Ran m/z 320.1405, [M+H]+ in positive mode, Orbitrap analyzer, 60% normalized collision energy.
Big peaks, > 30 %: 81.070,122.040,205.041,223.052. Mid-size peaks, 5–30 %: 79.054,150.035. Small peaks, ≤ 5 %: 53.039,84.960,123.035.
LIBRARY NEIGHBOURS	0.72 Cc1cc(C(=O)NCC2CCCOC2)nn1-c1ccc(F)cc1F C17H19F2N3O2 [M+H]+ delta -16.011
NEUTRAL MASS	319.1332
FORMULA	C16H18FN3O3
SMILES	O=C(NC1CCC(O)CC1)c1nn(-c2ccccc2F)cc1O
